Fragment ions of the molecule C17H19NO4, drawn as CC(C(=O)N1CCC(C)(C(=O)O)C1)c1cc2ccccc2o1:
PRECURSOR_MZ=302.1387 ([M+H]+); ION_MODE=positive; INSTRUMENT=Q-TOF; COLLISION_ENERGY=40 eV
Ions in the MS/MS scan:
s (>30%): [84.081 [C5H10N+]	145.065 [C10H9O+]]
m (5-30%): [112.076 [C6H10NO+]	115.055 [C9H7+]	117.071 [C9H9+]	128.071 [C6H10NO2+]	130.086 [C6H12NO2+]]
w (<5%): [82.066 [C5H8N+]]
